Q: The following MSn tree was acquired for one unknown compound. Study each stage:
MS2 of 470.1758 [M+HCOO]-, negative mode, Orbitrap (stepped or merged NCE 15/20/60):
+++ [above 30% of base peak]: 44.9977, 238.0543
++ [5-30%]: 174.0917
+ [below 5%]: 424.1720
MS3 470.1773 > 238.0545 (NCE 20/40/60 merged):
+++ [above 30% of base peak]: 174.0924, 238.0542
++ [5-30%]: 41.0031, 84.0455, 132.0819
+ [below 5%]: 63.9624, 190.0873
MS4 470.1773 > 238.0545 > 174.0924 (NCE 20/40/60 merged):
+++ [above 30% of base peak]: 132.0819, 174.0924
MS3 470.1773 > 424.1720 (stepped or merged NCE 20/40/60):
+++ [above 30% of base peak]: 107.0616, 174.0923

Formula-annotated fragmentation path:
C24H28N3O5S- -(C13H16N2O2)-> C11H12NO3S- -(O2S)-> C11H12NO-
C24H28N3O5S- -(CH2O2)-> C23H26N3O3S-
- What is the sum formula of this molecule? C23H27N3O3S
- Any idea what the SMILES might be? CC(=O)N1CCCc2ccc(S(=O)(=O)N(Cc3ccc(C#N)cc3)CC(C)C)cc21
